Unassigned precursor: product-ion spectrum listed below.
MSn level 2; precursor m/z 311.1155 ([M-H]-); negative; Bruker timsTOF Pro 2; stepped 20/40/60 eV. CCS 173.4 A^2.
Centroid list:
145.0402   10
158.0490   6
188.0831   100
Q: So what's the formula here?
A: C16H16N4O3
Q: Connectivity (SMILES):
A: c1cccc2c(=O)[nH]c(CN(C)C(=O)NCc3ccco3)nc12
Q: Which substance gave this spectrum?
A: 3-[(furan-2-yl)methyl]-1-methyl-1-[(4-oxo-3,4-dihydroquinazolin-2-yl)methyl]urea
